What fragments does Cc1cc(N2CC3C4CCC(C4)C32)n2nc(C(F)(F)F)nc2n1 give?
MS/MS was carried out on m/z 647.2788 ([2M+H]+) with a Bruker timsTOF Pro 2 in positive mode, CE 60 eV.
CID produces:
79.055 [6] [C6H7+]
218.065 [14] [C7H7F3N5+]
230.066 [14] [C8H7F3N5+]
258.096 [2] [C10H11F3N5+]
324.144 [100] [C15H17F3N5+]
